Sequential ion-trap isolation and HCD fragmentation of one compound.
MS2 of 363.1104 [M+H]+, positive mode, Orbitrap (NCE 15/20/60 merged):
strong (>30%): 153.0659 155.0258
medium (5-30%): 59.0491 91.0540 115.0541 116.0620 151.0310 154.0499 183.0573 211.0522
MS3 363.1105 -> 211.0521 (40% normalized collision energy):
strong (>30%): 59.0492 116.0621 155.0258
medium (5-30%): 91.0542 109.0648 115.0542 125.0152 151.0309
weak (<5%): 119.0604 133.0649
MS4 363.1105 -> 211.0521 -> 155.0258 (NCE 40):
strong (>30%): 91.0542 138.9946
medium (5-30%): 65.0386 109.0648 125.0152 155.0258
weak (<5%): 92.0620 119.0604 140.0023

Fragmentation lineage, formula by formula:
C18H20ClN2O4+ -(C7H8N2O2)-> C11H12ClO2+ -(C3H4O)-> C8H8ClO+
Q: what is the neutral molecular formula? C18H19ClN2O4
Name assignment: methyl 2-(4-chlorophenyl)-2-[(5-cyclopropyl-1,2-oxazol-3-yl)formamido]butanoate
Structure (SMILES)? CCC(NC(=O)c1cc(C2CC2)on1)(C(=O)OC)c1ccc(Cl)cc1
